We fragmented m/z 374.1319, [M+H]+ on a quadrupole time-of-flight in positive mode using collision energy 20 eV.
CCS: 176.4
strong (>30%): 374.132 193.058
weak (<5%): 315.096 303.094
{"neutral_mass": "373.1238", "formula": "C19H17F2N3O3", "groups": "amide, benzene ring, pyrazole, aryl fluoride", "smiles": "CNC(=O)COc1cccc(OCc2ccn(-c3ccc(F)cc3F)n2)c1"}
